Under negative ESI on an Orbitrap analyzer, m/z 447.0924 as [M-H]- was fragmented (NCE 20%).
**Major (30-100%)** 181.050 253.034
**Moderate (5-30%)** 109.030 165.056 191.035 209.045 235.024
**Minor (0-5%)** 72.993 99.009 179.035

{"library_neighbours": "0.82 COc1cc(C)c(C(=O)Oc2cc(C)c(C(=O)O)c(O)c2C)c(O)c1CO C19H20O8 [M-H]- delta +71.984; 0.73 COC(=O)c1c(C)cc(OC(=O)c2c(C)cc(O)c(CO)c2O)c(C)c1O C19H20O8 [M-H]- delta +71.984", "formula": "C21H20O11", "precursor_ion": "C21H19O11-", "fragments": "253.034 C11H9O7-, 235.024 C11H7O6-, 209.045 C10H9O5-, 191.035 C10H7O4-, 181.050 C9H9O4-, 165.056 C9H9O3-, 109.030 C6H5O2-, 72.993 C2HO3-", "diagnostic_ions": "179.035 = caffeate", "np_class": "Shikimates and Phenylpropanoids; Phenylpropanoids (C6-C3); Cinnamic acids and derivatives", "smiles": "COc1ccc(C=CC(=O)OC(C(=O)O)C(O)(Cc2ccc(O)c(O)c2)C(=O)O)cc1O", "name": "Cimicifugic acid B", "main_family": "Ranunculaceae"}
